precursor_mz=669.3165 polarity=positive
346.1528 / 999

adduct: [2M+Na]+
formula: C19H21N3O2
precursor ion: C38H42N6NaO4+
instrument: Bruker timsTOF Pro 2
collision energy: stepped 20/40/60 eV
ccs: 259.1
